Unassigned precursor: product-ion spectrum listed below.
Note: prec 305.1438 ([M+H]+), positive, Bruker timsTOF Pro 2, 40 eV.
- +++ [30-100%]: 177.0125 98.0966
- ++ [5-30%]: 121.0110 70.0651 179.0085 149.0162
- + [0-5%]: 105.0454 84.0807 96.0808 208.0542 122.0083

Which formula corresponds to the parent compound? C15H20N4OS
Write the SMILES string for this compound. CN(CC1CCCN1C)C(=O)c1ccc(-c2cc[nH]n2)s1
